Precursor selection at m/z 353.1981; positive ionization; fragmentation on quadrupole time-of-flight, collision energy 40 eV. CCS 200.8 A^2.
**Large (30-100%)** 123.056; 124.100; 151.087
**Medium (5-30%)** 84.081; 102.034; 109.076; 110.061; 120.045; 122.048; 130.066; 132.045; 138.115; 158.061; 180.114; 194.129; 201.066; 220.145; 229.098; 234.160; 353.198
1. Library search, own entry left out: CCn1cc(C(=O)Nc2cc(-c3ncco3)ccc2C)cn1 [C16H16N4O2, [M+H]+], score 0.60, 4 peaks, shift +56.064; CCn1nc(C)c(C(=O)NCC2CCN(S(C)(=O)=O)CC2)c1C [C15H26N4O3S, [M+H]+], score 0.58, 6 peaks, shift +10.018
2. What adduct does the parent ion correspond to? [M+H]+
3. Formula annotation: C20H24N4O2
4. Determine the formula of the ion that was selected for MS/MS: C20H25N4O2+
5. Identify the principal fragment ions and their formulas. 201.066 C11H9N2O2+; 151.087 C8H11N2O+; 132.045 C8H6NO+; 124.100 C7H12N2+; 123.056 C6H7N2O+
6. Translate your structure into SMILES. CCn1nc(C)c(C(=O)N2CCC(Oc3ccc(C#N)cc3)CC2)c1C
